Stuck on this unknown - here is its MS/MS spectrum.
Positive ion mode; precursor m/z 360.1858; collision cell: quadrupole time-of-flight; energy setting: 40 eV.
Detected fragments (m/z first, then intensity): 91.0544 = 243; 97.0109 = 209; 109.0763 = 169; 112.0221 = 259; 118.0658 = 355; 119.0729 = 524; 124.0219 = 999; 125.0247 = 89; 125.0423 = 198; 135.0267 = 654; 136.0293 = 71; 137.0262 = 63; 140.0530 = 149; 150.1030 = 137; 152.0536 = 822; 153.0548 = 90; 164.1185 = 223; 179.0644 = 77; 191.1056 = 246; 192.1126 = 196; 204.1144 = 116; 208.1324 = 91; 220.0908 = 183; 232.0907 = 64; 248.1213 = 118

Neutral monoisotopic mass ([M+H]+): 360.1858 - 1.0073 = 359.1785 Da
Entry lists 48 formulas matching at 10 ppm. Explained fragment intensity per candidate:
C18H25N5OS +1.5 ppm, 97%
C15H26FN5O2S -1.7 ppm, 96%
C16H30N3O2PS -3.1 ppm, 95%
Top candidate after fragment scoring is C18H25N5OS at +1.5 ppm with RDBE 9.
Breaking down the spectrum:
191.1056 C10H13N3O+, loss of C8H13N2S
152.0536 C8H10NS+, loss of C10H16N4O
135.0267 C8H7S+, loss of C10H19N5O
124.0219 C6H6NS+, loss of C12H20N4O
119.0729 C8H9N+, loss of C10H17N4OS
118.0658 C8H8N+, loss of C10H18N4OS
112.0221 C5H6NS+, loss of C13H20N4O
Which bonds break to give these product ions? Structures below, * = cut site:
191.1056 *C1CCC(=O)NC1c1cnn(CC)c1
152.0536 *Cc1cnc(C2CCC2)s1
Record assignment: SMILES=CCn1cc(C2NC(=O)CCC2NCc2cnc(C3CCC3)s2)cn1; formula=C18H25N5OS
